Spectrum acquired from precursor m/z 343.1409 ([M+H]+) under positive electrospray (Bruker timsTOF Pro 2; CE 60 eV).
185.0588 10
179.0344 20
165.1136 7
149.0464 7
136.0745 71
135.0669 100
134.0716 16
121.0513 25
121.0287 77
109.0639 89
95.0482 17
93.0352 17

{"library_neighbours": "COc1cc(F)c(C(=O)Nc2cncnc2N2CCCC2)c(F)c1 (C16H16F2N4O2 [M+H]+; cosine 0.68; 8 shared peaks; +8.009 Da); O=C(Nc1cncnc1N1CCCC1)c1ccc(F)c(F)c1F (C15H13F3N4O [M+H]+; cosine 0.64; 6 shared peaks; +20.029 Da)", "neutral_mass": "342.1328", "candidate_formulas": "C10H24ClN6O3P (+0.1 ppm), C10H18N10O2S (+0.4 ppm), C17H18N4O4 (+2.4 ppm), C9H23ClN8O2S (-5.0 ppm), C12H24F2N4OS2 (-6.8 ppm); 64 CHNOPSFCl formulas within 10 ppm", "formula": "C17H18N4O4", "smiles": "O=C(O)COc1ccc(C(=O)Nc2cncnc2N2CCCC2)cc1", "name": "2-(4-{[4-(pyrrolidin-1-yl)pyrimidin-5-yl]carbamoyl}phenoxy)acetic acid"}
